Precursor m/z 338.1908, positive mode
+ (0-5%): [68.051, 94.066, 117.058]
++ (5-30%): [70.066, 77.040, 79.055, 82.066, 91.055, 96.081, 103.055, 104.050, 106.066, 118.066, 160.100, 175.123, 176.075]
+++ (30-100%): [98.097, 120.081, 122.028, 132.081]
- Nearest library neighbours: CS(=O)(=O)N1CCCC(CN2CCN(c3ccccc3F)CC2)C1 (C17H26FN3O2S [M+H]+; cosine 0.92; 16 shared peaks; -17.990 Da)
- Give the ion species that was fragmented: [M+H]+
- Formula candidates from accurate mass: C16H32ClNO2S (-2.1 ppm), C17H27N3O2S (+3.3 ppm), C14H23N7O3 (-8.0 ppm); 28 CHNOPSFCl formulas within 10 ppm
- Anyone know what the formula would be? C17H27N3O2S
- Which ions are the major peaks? 132.081 C9H10N+; 122.028 C3H8NO2S+; 120.081 C8H10N+
- Is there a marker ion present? 77.040 = phenyl
- Enter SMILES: CS(=O)(=O)N1CCCC(CN2CCN(c3ccccc3)CC2)C1
- Instrument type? Bruker timsTOF Pro 2
- Energy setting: 60 eV
- Collision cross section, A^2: 179.1
